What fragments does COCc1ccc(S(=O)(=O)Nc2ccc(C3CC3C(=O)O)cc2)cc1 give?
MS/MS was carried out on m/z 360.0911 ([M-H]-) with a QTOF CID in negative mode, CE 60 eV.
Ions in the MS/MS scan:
strong (>30%): 121.066 132.082 155.017
medium (5-30%): 90.047 105.035 121.029 131.074 185.028
